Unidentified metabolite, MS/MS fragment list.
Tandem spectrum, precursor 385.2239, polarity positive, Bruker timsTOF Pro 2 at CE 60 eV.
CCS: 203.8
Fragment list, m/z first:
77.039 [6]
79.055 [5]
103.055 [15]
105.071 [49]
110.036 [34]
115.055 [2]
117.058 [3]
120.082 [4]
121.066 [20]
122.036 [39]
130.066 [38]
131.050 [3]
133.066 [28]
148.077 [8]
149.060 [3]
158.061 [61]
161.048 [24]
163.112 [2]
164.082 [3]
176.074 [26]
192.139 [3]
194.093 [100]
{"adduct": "[M+H]+", "formula": "C21H28N4O3", "smiles": "CCCOc1ccc2c(c1)CCN(C(=O)Nc1ccnn1CC1CCOC1)C2"}
